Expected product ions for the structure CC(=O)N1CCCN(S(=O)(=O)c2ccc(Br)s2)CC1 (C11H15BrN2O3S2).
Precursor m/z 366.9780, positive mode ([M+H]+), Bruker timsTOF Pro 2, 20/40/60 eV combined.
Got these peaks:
large, over 30% | 99.092 [C5H11N2+]; 163.056; 324.969 [C9H14BrN2O2S2+]; 326.966; 366.977 [C11H16BrN2O3S2+]
medium, 5 to 30% | 98.084 [C5H10N2+]; 148.907; 325.967
small, up to 5% | 68.050 [C4H6N+]; 70.065 [C4H8N+]; 125.029; 160.906 [C4H2BrS+]
CCS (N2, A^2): 167.1
